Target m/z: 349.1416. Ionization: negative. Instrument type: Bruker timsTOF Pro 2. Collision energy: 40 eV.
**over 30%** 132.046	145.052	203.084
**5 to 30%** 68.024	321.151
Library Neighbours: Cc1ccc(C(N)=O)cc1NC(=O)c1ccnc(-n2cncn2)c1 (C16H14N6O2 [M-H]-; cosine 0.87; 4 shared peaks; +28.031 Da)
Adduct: [M-H]-
Formula: C18H18N6O2
Fragments: 203.084 C11H11N2O2-; 145.052 C7H5N4-; 132.046 C8H6NO-; 68.024 C2H2N3-
Groups: amide; benzene ring; pyridine
Smiles: CCNC(=O)c1ccc(C)c(NC(=O)c2ccc(-n3cncn3)nc2)c1
